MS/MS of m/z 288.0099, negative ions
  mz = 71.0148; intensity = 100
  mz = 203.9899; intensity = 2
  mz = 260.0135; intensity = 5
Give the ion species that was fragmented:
[M-H]-
Uncharged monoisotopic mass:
289.0176
Based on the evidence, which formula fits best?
C11H12ClNO4S
Molecular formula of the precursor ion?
C11H11ClNO4S-
Can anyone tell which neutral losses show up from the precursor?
CO (carbon monoxide) to 260.0135
Functional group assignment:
carboxylic acid; sulfonamide; benzene ring; aryl chloride
Annotated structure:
C1(C(=O)O)CCN1S(=O)(=O)c1ccc(Cl)c(C)c1
Which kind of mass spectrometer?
Bruker timsTOF Pro 2
Energy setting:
20/40/60 eV combined
Collision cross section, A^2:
161.4
